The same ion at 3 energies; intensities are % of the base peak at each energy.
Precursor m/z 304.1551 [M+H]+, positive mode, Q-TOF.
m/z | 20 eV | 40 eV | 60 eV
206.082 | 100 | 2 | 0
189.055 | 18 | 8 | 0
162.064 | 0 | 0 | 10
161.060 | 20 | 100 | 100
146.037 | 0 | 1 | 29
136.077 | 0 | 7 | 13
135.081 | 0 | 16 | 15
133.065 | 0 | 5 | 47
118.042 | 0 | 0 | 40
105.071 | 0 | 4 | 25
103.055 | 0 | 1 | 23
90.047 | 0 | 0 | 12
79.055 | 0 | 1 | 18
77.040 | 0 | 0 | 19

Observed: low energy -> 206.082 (C11H12NO3+) base peak; high energy -> 161.060 (C10H9O2+) base peak.
Formula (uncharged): C17H21NO4. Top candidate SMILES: COc1ccc2c(CC(=O)NC3(C)CCOCC3)coc2c1.
